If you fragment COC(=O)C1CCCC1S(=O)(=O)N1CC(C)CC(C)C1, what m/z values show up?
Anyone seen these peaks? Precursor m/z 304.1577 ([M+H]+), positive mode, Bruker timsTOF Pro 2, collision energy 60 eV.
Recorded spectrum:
65.0392 21% C5H5+ / 67.0547 100% C5H7+ / 69.0704 3% C5H9+ / 70.0656 9% C4H8N+ / 77.0394 3% C6H5+ / 84.0810 3% C5H10N+ / 95.0494 45% C6H7O+ / 97.1013 2% C7H13+ / 98.0969 51% C6H12N+ / 112.1125 23% C7H14N+ / 114.1282 11% C7H16N+
